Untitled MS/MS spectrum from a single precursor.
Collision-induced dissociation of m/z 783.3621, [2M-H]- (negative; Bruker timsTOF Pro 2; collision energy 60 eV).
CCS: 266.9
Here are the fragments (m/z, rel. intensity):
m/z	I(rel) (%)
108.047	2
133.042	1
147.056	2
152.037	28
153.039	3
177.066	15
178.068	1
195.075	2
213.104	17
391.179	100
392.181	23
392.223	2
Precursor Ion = C44H47N8O6-
Fragments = 391.179 C22H23N4O3-; 213.104 C13H13N2O-; 177.066 C9H9N2O2-
Formula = C22H24N4O3
Groups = amide; benzene ring; pyridine; morpholine; pyrazole
Smiles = Cc1cc(=O)c(C(=O)N2CCOCC2c2c(C)nn(-c3ccccc3)c2C)c[nH]1
